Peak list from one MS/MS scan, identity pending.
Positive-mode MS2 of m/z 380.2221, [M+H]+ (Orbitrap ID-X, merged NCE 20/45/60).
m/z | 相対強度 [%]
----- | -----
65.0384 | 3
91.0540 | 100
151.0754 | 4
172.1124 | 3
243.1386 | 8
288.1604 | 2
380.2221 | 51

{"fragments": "243.1386 C16H19O2+; 151.0754 C9H11O2+; 91.0540 C7H7+", "formula": "C24H29NO3", "rdbe": "11", "class": "Benzylpiperidines", "groups": "ketone; methoxy; tertiary amine; benzene ring; piperidine", "smiles": "COc1cc2c(cc1OC)C(=O)C(CC1CCN(Cc3ccccc3)CC1)C2", "name": "donepezil"}
